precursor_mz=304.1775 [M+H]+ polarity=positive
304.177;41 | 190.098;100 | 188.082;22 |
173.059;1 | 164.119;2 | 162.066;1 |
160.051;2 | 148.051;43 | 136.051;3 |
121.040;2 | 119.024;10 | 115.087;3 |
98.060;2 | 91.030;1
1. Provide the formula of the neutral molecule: C15H21N5O2
2. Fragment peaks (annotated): 190.098 C10H12N3O+; 188.082 C10H10N3O+; 148.051 C7H6N3O+; 119.024 C6H3N2O+
3. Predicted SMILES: C1CCN(c2ccc(NC(=O)N3CCC(C(N)=O)C3)cn2)C1
4. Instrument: Bruker timsTOF Pro 2
5. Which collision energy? stepped 20/40/60 eV
6. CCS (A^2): 177.4
